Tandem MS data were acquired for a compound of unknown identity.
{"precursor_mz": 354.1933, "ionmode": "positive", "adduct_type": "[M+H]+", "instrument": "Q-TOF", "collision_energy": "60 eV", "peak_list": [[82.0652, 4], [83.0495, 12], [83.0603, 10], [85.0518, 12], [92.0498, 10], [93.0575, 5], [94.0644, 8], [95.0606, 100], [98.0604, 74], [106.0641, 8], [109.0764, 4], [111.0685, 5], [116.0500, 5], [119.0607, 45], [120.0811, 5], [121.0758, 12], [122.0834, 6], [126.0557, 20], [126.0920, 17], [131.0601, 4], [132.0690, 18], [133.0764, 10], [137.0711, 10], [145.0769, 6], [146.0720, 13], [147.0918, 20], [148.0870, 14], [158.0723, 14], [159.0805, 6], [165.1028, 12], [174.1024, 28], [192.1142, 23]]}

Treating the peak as [M+H]+ leaves a neutral of 354.1933 - 1.0073 = 353.1860 Da.
Exam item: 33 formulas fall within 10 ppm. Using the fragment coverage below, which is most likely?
C16H24FN5O3 -0.8 ppm, 100%
C17H28N3O3P -2.3 ppm, 100%
C19H23N5O2 +2.4 ppm, 100%
Result: C19H23N5O2 (+2.4 ppm, RDBE 11). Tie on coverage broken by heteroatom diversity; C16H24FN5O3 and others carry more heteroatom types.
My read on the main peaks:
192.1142 C10H14N3O+, loss of C9H10N2O
174.1024 C10H12N3+, loss of C9H12N2O2
147.0918 C9H11N2+, loss of C10H13N3O2
126.0557 C6H8NO2+, loss of C13H16N4
119.0607 C7H7N2+, loss of C12H17N3O2
98.0604 C5H8NO+, loss of C14H16N4O
95.0606 C5H7N2+, loss of C14H17N3O2
Formula C19H23N5O2 - structure Cn1nccc1C1OCCCC1C(=O)NCCn1cnc2ccccc21.
